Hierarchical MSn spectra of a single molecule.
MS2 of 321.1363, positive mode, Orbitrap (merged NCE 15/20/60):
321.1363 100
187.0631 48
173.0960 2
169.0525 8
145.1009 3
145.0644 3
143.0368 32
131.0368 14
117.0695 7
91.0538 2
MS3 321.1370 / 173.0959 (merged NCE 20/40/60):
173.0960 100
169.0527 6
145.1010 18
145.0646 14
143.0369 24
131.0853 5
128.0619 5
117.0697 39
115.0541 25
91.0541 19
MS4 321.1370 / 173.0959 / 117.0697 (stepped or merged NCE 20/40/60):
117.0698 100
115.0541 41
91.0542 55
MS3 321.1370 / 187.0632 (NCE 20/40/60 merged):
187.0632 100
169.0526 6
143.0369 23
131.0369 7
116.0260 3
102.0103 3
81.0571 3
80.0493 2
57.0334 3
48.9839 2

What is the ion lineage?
C17H22ClN2O2+, minus C5H9ClN2O gives C12H13O+, minus C3H4O gives C9H9+
C17H22ClN2O2+, minus C9H10O gives C8H12ClN2O+
What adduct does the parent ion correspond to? [M+H]+. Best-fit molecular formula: C17H21ClN2O2. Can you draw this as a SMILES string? Cc1nn(CC(O)COc2ccc3c(c2)CCC3)c(C)c1Cl.
